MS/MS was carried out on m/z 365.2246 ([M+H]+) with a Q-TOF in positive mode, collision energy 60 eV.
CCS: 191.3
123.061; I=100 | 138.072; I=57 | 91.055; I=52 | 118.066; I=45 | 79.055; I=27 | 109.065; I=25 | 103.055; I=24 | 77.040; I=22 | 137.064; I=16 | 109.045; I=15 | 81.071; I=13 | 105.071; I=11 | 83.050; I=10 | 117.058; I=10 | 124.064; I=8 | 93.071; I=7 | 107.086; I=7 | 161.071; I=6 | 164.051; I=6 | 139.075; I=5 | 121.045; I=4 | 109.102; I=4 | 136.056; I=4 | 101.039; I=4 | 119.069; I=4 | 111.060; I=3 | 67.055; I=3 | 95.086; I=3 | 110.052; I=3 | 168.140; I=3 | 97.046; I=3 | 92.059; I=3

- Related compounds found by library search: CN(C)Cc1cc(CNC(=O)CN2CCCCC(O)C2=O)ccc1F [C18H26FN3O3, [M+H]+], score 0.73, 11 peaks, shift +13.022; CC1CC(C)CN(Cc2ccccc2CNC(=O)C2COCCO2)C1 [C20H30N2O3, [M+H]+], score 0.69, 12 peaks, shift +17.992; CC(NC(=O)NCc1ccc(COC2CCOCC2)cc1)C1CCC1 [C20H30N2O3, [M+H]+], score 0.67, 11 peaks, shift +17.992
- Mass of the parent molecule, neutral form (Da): 364.2162
- Possible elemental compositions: C21H33O3P (+1.6 ppm), C20H29FN2O3 (+3.0 ppm), C10H27F3N8O3 (+4.1 ppm), C18H29ClN6 (+8.5 ppm); 35 CHNOPSFCl formulas within 10 ppm
- State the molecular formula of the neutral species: C20H29FN2O3
- Which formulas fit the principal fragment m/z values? 138.072 C8H9FN+; 137.064 C8H8FN+; 123.061 C8H8F+; 117.058 C8H7N+; 109.045 C7H6F+; 107.086 C8H11+; 83.050 C5H7O+; 81.071 C6H9+
- What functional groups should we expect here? methoxy; urea; benzene ring; aryl fluoride
- Any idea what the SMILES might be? COCc1cc(CNC(=O)NC2CCC3(CCOCC3)CC2)ccc1F
